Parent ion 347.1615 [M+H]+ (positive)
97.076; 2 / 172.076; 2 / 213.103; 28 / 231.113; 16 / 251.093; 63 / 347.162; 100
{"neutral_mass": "346.1542", "formula": "C19H18N6O", "precursor_ion": "C19H19N6O+", "fragments": "251.093 C14H11N4O+, 213.103 C13H13N2O+", "smiles": "Cc1cc(C)n(Cc2cccc(C(=O)Nc3cn4cccnc4n3)c2)n1", "instrument": "Orbitrap ID-X", "collision_energy": "20% (normalized)"}
